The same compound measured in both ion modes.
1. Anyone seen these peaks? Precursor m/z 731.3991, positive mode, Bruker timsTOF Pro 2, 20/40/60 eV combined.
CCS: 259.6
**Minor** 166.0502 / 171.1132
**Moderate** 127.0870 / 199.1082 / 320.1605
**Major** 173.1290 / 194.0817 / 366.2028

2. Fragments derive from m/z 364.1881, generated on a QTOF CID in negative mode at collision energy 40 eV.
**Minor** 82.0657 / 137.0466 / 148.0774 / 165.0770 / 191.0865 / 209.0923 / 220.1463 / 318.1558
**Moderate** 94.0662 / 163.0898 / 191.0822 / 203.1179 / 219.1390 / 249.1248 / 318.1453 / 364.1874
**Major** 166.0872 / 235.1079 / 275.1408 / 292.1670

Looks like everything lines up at 365.1959 from 731.3991 as [2M+H]+; 365.1954 from 364.1881 as [M-H]- neutral.
- What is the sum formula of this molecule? C18H27N3O5
- Top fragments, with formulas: from the [2M+H]+ precursor, 366.2028 C18H28N3O5+; 320.1605 C16H22N3O4+; 199.1082 C9H15N2O3+; 194.0817 C10H12NO3+; 173.1290 C8H17N2O2+
- Putative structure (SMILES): CCOC(=O)c1c(C)[nH]c(C(=O)N2CCCN(C(=O)OCC)CC2)c1C
